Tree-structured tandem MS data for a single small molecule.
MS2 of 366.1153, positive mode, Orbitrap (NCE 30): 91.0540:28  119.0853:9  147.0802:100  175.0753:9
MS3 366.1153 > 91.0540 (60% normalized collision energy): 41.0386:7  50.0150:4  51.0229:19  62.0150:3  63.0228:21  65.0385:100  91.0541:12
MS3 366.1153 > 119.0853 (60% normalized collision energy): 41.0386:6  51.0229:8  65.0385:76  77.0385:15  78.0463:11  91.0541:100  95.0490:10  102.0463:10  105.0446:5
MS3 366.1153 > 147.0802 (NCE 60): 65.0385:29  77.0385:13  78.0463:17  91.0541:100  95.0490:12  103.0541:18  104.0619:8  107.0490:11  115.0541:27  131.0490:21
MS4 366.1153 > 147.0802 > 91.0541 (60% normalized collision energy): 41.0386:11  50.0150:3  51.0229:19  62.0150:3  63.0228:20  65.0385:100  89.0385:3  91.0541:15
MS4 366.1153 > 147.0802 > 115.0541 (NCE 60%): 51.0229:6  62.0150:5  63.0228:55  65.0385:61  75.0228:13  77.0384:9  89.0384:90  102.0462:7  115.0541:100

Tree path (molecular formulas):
C21H20NO3S+ -(C14H13NO3S)-> C7H7+
C21H20NO3S+ -(C12H9NO3S)-> C9H11+
C21H20NO3S+ -(C11H9NO2S)-> C10H11O+ -(C3H4O)-> C7H7+
C21H20NO3S+ -(C11H9NO2S)-> C10H11O+ -(CH4O)-> C9H7+
ADDUCT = [M+H-H2O]+
FORMULA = C21H21NO4S
SMILES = COc1ccccc1C1(C(=O)NCC(O)(c2ccoc2)c2cccs2)CC1
